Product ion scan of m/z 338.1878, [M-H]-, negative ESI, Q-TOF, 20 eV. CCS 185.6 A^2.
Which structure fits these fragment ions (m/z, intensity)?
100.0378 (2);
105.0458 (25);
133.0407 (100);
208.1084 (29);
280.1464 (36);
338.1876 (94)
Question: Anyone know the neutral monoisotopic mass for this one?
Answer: 339.1947
Question: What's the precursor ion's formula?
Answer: C20H24N3O2-
Question: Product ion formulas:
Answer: 280.1464 C17H18N3O-, 208.1084 C10H14N3O2-, 133.0407 C7H5N2O-, 105.0458 C6H5N2-
Question: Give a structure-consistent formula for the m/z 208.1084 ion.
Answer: C10H14N3O2-
Question: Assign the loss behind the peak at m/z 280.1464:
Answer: C3H6O
Question: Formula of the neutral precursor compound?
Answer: C20H25N3O2
Question: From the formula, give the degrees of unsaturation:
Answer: 10
Question: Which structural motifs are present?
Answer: alcohol, urea, benzene ring, pyridine
Question: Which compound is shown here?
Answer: 3-(3-hydroxypropyl)-1-[(pyridin-4-yl)methyl]-3-(1,2,3,4-tetrahydronaphthalen-1-yl)urea
Question: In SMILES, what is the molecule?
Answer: O=C(NCc1ccncc1)N(CCCO)C1CCCc2ccccc21
